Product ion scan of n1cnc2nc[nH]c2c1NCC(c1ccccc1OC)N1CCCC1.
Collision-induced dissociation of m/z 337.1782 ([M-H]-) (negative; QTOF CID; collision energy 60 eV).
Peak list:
dominant (30-100%): [117.020 [C5HN4-] 118.028 119.036 [C5H3N4-] 133.039 146.047 [C6H4N5-]]
intermediate (5-30%): [90.010 106.028 107.037 132.031 [C5H2N5-] 134.047 [C5H4N5-]]
minor (0-5%): [144.031]
CCS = 183.1
